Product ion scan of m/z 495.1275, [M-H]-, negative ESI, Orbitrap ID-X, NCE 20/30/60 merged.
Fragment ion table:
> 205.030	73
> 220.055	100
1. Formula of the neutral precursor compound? C23H24N6O3S2
2. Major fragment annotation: 220.055 C10H10N3OS-
3. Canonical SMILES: COc1ccc(-c2nnc(SCC(=O)CSc3nnc(-c4ccc(OC)cc4)n3C)n2C)cc1
